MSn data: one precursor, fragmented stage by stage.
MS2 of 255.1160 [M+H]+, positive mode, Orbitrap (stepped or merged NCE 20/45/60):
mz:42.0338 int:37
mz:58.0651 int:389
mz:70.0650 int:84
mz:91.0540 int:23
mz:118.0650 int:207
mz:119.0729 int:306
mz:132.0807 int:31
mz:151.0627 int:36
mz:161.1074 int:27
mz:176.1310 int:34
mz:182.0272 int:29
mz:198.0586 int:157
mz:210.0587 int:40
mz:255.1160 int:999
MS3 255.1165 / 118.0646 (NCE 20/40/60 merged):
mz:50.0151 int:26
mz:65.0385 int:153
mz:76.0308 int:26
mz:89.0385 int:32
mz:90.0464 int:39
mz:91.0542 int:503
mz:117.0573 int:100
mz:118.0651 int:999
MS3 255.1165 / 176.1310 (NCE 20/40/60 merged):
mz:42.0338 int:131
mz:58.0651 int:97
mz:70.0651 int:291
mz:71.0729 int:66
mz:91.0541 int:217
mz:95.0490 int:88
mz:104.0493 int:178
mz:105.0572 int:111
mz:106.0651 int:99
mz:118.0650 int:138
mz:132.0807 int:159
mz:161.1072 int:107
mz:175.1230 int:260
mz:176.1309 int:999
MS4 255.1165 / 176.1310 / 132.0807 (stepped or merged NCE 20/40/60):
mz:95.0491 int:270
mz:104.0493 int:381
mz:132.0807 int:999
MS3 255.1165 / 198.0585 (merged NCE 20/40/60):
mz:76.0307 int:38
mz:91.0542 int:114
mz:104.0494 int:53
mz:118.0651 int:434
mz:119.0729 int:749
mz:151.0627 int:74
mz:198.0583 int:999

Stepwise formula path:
C12H19N2O2S+, minus C4H11NO2S gives C8H8N+
C12H19N2O2S+, minus CH3O2S gives C11H16N2+, minus C2H6N gives C9H10N+
C12H19N2O2S+, minus C3H7N gives C9H12NO2S+
Formula	C12H18N2O2S
Smiles	CN1CCN(c2ccc(S(C)(=O)=O)cc2)CC1
